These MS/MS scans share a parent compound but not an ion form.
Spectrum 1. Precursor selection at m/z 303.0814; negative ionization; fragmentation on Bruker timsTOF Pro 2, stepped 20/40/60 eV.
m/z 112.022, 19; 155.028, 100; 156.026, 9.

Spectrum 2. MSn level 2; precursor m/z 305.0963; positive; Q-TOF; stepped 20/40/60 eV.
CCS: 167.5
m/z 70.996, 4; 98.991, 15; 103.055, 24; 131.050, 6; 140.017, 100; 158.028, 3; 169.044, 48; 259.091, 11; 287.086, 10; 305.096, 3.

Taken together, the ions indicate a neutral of 304.0887 from 303.0814 as [M-H]-; 304.0890 from 305.0963 as [M+H]+.
1. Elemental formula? C15H16N2O3S
2. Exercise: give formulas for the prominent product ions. from the [M-H]- precursor, 155.028 C6H7N2OS-, 112.022 C5H6NS-
3. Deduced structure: Cc1nc(C(=O)NCC(C(=O)O)c2ccccc2)c(C)s1
